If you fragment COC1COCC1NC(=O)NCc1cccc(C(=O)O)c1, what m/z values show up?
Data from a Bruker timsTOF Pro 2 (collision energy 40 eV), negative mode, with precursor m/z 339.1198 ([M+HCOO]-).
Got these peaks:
MAJOR:
104.051 [C7H6N-], 106.065 [C7H8N-], 110.025 [C5H4NO2-], 127.052 [C5H7N2O2-], 131.061 [C8H7N2-], 132.045 [C8H6NO-], 150.057 [C8H8NO2-], 159.078 [C6H11N2O3-], 176.037 [C9H6NO3-], 293.112
MODERATE:
84.046 [C4H6NO-], 86.061 [C4H8NO-], 108.034 [C5H4N2O-], 109.042 [C5H5N2O-], 126.045 [C5H6N2O2-], 144.081
CCS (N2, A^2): 176.7
